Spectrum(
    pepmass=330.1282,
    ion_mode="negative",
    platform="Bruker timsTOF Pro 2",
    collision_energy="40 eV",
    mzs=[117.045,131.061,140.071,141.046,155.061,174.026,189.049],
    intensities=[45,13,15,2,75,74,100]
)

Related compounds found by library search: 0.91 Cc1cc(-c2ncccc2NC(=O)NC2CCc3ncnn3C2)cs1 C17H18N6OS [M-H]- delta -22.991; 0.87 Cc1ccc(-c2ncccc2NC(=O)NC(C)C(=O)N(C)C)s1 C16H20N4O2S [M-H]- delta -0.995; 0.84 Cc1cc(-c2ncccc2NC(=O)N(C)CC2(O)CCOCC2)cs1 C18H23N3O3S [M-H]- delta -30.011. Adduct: [M-H]-. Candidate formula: C17H21N3O2S. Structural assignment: O=C(Nc1cccnc1-c1csc(C)c1)NC1(CO)CCCC1. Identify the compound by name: 3-[1-(hydroxymethyl)cyclopentyl]-1-[2-(5-methylthiophen-3-yl)pyridin-3-yl]urea.
